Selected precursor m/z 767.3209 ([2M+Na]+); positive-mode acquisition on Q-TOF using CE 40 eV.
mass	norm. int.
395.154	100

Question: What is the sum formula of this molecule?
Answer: C21H22F2N2O2
Question: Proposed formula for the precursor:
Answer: C42H44F4N4NaO4+
Question: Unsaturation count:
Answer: 11
